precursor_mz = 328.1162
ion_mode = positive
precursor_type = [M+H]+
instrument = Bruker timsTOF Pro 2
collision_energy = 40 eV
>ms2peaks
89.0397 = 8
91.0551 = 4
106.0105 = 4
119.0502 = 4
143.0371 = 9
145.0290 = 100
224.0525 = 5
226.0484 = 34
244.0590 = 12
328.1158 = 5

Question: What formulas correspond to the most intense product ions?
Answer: 244.0590 C11H9F3NO2+, 226.0484 C11H7F3NO+, 143.0371 C9H5NO+
Question: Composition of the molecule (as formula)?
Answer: C16H16F3NO3
Question: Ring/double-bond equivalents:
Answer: 8
Question: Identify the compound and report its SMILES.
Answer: C(N(C(=O)c1cc2ccccc2o1)C1CCCOC1)C(F)(F)F
Question: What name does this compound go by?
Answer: N-(oxan-3-yl)-N-(2,2,2-trifluoroethyl)-1-benzofuran-2-carboxamide
